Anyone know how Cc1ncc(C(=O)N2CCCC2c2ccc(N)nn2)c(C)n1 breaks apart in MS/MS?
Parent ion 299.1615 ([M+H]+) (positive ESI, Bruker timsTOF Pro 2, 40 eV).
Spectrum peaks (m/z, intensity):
80.051(76) "C5H6N+"; 96.056(38) "C4H6N3+"; 104.050(23) "C7H6N+"
107.061(209) "C6H7N2+"; 121.077(62) "C7H9N2+"; 131.061(158) "C8H7N2+"
133.064(489); 135.056(595) "C7H7N2O+"; 136.088(37) "C7H10N3+"
146.072(138) "C8H8N3+"; 148.088(999) "C8H10N3+"; 165.115(24) "C8H13N4+"
